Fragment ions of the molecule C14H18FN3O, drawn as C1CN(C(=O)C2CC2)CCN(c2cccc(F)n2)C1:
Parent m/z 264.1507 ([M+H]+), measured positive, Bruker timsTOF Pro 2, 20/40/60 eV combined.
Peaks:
  196.1252 100
  264.1513 65
  125.0519 25
  153.0830 19
  139.0676 14
  96.0254 7
  126.0923 4
  194.1111 3
